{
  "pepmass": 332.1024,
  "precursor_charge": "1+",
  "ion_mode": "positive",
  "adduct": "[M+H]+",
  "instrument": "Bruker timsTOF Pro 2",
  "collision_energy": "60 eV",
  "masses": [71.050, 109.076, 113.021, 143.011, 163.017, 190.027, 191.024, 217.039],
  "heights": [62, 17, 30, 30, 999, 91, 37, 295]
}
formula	C14H13F4N3O2
smiles	NCC1CCOC1c1nc(-c2cc(F)ccc2C(F)(F)F)no1
